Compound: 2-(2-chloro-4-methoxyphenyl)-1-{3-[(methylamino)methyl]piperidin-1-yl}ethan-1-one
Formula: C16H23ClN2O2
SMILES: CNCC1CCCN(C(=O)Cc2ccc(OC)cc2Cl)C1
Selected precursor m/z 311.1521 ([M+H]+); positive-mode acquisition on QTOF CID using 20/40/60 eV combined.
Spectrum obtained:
>30%: m/z 155.0267 [C8H8ClO+]; 311.1531 [C16H24ClN2O2+]
5-30%: m/z 91.0554 [C7H7+]; 98.0975 [C6H12N+]; 129.1396 [C7H17N2+]; 280.1113 [C15H19ClNO2+]
<5%: m/z 112.0084 [C6H5Cl+]; 293.1424 [C16H22ClN2O+]
